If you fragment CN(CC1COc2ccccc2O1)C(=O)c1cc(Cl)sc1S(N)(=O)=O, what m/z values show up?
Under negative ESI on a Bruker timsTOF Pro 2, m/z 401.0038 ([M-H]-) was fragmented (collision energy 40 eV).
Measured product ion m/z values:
252.9495 | 8;
237.9411 | 3;
221.9088 | 15;
197.9693 | 5;
195.9295 | 14;
185.9777 | 3;
185.9324 | 7;
173.9785 | 75;
159.9532 | 22;
116.9567 | 3;
109.0287 | 100;
108.0210 | 46;
80.9796 | 24;
78.9724 | 15;
77.9648 | 54
